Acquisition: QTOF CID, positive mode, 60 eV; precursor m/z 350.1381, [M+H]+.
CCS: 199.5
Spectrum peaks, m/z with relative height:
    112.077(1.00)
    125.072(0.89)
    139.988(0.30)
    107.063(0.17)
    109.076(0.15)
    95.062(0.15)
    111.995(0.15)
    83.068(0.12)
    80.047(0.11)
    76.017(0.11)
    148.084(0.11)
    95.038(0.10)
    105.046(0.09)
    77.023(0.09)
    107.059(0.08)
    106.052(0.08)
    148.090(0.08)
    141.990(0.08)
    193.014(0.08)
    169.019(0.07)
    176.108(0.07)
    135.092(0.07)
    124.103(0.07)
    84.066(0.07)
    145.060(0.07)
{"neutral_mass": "349.1306", "precursor_ion": "C16H21ClN5O2+", "fragments": "125.072 C6H9N2O+; 112.077 C6H10NO+; 111.995 C5H3ClN+; 109.076 C6H9N2+; 107.059 C6H7N2+; 106.052 C6H6N2+; 95.062 C5H7N2+; 76.017 C5H2N+", "formula": "C16H20ClN5O2", "rdbe": "9", "groups": "amide, tertiary amine, pyridine, morpholine, pyrazole, aryl chloride", "smiles": "c1cc(C2C(CNC(=O)c3ccncc3Cl)OCCN2C)n(C)n1"}
